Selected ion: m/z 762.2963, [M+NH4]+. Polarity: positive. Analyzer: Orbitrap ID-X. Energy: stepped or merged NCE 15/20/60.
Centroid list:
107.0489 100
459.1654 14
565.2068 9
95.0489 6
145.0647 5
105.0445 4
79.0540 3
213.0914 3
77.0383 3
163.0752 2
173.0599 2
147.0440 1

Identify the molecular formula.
C37H44O16
Write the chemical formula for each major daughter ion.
565.2068 C31H33O10+; 459.1654 C24H27O9+; 145.0647 C10H9O+; 107.0489 C7H7O+; 95.0489 C6H7O+
Predicted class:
Organooxygen compounds / Carbohydrates and carbohydrate conjugates
Predicted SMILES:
CC(=O)OC(C)C(O)(Cc1ccc(O)cc1)C(=O)OC(C)C(O)(Cc1ccc(O)cc1)C(=O)OCc1ccc(OC2OC(CO)C(O)C(O)C2O)cc1
